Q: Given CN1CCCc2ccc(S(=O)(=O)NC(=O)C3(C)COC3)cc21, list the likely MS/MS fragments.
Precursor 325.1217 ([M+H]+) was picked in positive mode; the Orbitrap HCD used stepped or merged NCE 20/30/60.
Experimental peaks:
|| mz || int ||
|| 146.0964 || 100 ||
|| 164.1070 || 72 ||
|| 325.1209 || 21 ||
|| 147.1042 || 18 ||
|| 118.0652 || 17 ||
|| 131.0730 || 16 ||
|| 227.0852 || 11 ||
|| 91.0542 || 10 ||
|| 130.0653 || 8 ||
|| 295.1112 || 8 ||
|| 117.0573 || 7 ||
|| 200.0378 || 7 ||
